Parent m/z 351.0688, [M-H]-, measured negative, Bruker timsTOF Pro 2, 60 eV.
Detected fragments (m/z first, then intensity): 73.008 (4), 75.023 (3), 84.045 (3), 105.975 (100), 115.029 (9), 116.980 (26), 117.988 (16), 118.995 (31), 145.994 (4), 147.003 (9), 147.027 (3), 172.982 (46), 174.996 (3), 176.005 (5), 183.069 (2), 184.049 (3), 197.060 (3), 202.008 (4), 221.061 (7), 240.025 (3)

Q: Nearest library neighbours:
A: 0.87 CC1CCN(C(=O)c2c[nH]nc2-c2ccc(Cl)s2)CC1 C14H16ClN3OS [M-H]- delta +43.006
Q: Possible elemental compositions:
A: C15H17ClN4O2S (0.0 ppm), C15H11F3N4O3 (-6.4 ppm), C9H15F3N2O9 (+8.8 ppm); 132 CHNOPSFCl formulas within 10 ppm
Q: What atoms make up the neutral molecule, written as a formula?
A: C15H17ClN4O2S
Q: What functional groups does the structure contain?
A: amide, piperidine, thiophene, pyrazole, aryl chloride
Q: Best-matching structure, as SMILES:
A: CC(=O)NC1CCN(C(=O)c2c[nH]nc2-c2ccc(Cl)s2)CC1
Q: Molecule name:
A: N-{1-[3-(5-chlorothiophen-2-yl)-1H-pyrazole-4-carbonyl]piperidin-4-yl}acetamide
